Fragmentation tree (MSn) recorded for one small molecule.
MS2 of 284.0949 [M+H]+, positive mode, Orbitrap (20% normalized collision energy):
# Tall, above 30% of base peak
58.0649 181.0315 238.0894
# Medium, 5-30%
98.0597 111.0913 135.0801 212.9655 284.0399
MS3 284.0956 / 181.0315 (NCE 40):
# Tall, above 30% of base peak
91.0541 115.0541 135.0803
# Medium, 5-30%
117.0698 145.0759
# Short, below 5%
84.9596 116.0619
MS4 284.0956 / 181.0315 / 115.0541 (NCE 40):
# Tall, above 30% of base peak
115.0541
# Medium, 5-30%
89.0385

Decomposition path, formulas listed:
C13H18NO4S+, minus C4H9NO2 gives C9H9O2S+, minus H2O2S gives C9H7+
1. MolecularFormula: C13H17NO4S
2. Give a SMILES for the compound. CC(C(=O)O)N(C)S(=O)(=O)c1ccc2c(c1)CCC2
